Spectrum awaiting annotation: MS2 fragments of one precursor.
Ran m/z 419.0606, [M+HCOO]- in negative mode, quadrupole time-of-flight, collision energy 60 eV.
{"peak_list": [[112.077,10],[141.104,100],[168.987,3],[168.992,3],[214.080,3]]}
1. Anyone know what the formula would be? C16H20Cl2N2O2S
2. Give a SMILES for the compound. CC(=O)N1CCC(NC(=O)CSCc2ccc(Cl)cc2Cl)CC1
